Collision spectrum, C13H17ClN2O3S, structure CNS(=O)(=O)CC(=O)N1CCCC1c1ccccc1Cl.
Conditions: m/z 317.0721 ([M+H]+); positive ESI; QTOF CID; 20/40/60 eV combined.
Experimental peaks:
moz:70.065 | i:55 | id:C4H8N+ / moz:115.054 | i:24 | id:C9H7+ / moz:125.016 | i:62 | id:C7H6Cl+ / moz:129.070 | i:55 | id:C10H9+ / moz:130.078 | i:73 | id:C10H10+ / moz:165.047 | i:55 | id:C10H10Cl+ / moz:286.030 | i:100 | id:C12H13ClNO3S+
